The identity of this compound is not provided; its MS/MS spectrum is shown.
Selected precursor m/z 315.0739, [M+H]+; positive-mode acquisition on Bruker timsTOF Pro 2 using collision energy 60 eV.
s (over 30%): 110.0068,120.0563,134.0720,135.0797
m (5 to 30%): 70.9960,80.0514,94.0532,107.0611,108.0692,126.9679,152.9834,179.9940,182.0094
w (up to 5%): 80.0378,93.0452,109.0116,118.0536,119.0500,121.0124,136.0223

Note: [M+H]+ assumed; M = 315.0739 - 1.0073 = 314.0666 Da.
My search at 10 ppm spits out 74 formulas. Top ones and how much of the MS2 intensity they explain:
C12H15FN4OS2 -1.6 ppm, 100%
C15H14N4S2 +2.0 ppm, 100%
C14H19ClN2S2 -3.8 ppm, 100%
Rather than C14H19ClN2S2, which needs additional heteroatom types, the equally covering C15H14N4S2 is selected (+2.0 ppm, RDBE 11).
Assign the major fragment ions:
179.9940 C8H6NS2+, loss of C7H9N3
135.0797 C7H9N3+, loss of C8H6NS2
134.0720 C7H8N3+, loss of C8H7NS2
120.0563 C6H6N3+, loss of C9H9NS2
110.0068 C5H4NS+, loss of C10H11N3S
108.0692 C6H8N2+, loss of C9H7N2S2
107.0611 C6H7N2+, loss of C9H8N2S2
Here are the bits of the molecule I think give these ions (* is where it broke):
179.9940 *Cc1csc(-c2ccsc2)n1
135.0797 *N1CCc2cncnc2C1
134.0720 *N1CCc2cncnc2C1
The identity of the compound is c1sccc1-c1nc(CN2CCc3cncnc3C2)cs1, formula C15H14N4S2.
